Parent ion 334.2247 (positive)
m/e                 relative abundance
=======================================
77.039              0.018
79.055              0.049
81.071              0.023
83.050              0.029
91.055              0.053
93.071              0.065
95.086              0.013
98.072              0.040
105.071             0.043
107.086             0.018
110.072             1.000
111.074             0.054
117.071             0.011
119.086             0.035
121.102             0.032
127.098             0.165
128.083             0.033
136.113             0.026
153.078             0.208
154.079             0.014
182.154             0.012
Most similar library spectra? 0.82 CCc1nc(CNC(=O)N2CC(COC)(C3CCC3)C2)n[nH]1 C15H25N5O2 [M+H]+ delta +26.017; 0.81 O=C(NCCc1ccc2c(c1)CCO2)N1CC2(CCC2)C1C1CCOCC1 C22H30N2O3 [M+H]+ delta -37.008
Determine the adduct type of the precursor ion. [M+H]+
Candidate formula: C17H27N5O2
Major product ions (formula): 153.078 C6H9N4O+; 127.098 C5H11N4+; 110.072 C5H8N3+; 93.071 C7H9+; 91.055 C7H7+
Candidate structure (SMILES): CCc1nc(CNC(=O)N2CC3(CCC3)C2C2CCOCC2)n[nH]1
Instrument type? Bruker timsTOF Pro 2
CE: 40 eV
CCS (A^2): 185.2
